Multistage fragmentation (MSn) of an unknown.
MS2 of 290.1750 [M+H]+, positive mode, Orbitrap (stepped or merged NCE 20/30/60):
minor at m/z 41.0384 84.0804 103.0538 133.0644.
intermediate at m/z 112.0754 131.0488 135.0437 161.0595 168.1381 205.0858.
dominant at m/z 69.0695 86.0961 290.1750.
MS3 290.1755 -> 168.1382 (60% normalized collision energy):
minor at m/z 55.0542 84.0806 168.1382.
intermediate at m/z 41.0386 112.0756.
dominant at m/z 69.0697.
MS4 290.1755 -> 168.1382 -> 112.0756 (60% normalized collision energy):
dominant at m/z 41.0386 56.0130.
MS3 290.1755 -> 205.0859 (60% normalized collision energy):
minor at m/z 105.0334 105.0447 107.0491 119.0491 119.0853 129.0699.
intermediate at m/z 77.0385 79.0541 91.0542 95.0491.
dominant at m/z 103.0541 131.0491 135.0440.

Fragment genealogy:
C17H24NO3+ -(C7H6O2)-> C10H18NO+ -(C4H8)-> C6H10NO+
C17H24NO3+ -(C5H11N)-> C12H13O3+
{"formula": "C17H23NO3", "class": "Benzodioxoles", "np_class": "Alkaloids > Lysine alkaloids > Piperidine alkaloids", "smiles": "C1CCCCN1C(=O)CCCCc1ccc2c(c1)OCO2", "name": "Tetrahydropiperine"}
